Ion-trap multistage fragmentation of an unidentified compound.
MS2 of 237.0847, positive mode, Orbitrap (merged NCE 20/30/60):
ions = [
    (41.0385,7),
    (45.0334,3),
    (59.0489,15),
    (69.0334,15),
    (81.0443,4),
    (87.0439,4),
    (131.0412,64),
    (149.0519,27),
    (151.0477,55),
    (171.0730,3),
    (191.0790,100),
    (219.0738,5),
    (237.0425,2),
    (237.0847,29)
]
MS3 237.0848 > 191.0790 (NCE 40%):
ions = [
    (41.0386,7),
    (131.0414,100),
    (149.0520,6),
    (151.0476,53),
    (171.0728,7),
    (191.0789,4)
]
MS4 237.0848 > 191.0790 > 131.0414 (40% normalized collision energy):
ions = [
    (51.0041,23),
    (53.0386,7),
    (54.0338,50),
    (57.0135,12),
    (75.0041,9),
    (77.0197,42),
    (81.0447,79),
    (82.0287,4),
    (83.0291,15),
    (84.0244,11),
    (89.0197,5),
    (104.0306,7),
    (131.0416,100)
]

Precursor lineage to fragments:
C9H12F3N2O2+ -(CH2O2)-> C8H10F3N2+ -(C3H5F)-> C5H5F2N2+
{"adduct": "[M+H]+", "formula": "C9H11F3N2O2", "smiles": "Cc1cn(C(C)(C)C(=O)O)nc1C(F)(F)F"}
